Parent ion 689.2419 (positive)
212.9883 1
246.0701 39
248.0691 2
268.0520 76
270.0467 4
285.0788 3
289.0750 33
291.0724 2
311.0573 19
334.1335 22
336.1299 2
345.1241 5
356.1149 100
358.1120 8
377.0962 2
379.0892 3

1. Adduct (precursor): [2M+Na]+
2. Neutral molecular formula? C15H19N5O2S
3. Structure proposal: n1(CC)c(SCC(=O)NC(=O)NCC)nnc1-c1ccccc1
4. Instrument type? Bruker timsTOF Pro 2
5. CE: 20/40/60 eV combined
6. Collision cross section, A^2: 251.4
